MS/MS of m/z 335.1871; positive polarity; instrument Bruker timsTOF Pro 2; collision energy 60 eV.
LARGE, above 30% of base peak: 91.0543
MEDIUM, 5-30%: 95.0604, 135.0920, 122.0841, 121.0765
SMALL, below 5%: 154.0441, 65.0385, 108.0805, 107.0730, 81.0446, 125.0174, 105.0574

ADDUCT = [M+H]+
FORMULA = C20H22N4O
SMILES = CC(=O)Nc1cc(NCc2cnn(Cc3ccccc3)c2)ccc1C
